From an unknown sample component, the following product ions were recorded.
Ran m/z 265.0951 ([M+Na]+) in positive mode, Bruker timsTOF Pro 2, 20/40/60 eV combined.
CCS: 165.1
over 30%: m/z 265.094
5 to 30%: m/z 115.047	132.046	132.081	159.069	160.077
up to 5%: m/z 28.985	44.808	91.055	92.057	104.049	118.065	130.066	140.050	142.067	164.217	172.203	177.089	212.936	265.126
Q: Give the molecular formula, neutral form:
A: C14H14N2O2
Q: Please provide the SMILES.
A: Cc1cc(C(=O)N2CCCc3ccccc32)no1
